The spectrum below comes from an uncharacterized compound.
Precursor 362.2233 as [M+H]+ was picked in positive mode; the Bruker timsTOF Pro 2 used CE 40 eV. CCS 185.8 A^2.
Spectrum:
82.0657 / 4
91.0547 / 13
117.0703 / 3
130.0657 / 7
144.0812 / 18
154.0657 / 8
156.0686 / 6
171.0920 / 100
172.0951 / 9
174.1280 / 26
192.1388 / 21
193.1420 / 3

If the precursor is [M+H]+, then M = 362.2233 - 1.0073 = 361.2160 Da.
For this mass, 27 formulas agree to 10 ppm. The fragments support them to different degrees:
C20H28FN3O2 -1.5 ppm, 95%
C23H27N3O +1.7 ppm, 95%
C13H25F2N9O +2.8 ppm, 83%
C16H24FN9 +6.0 ppm, 85%
C20H31N3OS -7.6 ppm, 95%
Candidate C23H27N3O preferred (+1.7 ppm, RDBE 12); candidates such as C20H28FN3O2 achieve the same coverage only with more heteroatom kinds.
Here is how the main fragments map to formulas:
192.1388 C12H18NO+, loss of C11H10N2
174.1280 C12H16N+, loss of C11H12N2O
171.0920 C11H11N2+, loss of C12H17NO
154.0657 C11H8N+, loss of C12H20N2O
144.0812 C10H10N+, loss of C13H18N2O
130.0657 C9H8N+, loss of C14H20N2O
91.0547 C7H7+, loss of C16H21N3O
With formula C23H27N3O, the structure that explains the spectrum is Cc1cccc(-c2[nH]ncc2CN2CCCC(CO)(c3ccccc3)C2)c1.
